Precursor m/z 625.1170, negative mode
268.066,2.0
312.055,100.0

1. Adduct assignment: [2M-H]-
2. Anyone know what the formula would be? C13H15NO6S
3. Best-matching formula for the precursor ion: C26H29N2O12S2-
4. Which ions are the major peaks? 312.055 C13H14NO6S-
5. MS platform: Bruker timsTOF Pro 2
6. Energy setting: 20 eV
7. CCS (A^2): 226.0
